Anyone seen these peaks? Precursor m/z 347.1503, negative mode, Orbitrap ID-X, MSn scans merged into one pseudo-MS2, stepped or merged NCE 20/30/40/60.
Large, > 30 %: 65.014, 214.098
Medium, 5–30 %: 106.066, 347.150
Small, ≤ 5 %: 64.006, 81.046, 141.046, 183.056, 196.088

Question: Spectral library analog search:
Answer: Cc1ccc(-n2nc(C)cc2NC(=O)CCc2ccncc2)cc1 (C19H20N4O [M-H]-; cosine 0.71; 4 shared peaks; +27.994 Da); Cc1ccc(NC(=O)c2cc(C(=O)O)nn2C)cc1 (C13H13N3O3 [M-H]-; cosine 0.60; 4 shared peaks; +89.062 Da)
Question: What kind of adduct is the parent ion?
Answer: [M-H]-
Question: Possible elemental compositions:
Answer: C13H17FN10O (+1.4 ppm), C20H20N4O2 (-3.0 ppm), C11H22FN8O2P (-3.3 ppm), C18H19F3N4 (+4.0 ppm); 34 CHNOPSFCl formulas within 5 ppm
Question: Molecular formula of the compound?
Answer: C20H20N4O2
Question: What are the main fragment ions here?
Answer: 214.098 C12H12N3O-, 196.088 C12H10N3-, 106.066 C7H8N-
Question: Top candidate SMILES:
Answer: Cc1ccccc1NC(=O)c1cc(C(=O)Nc2ccccc2C)n(C)n1
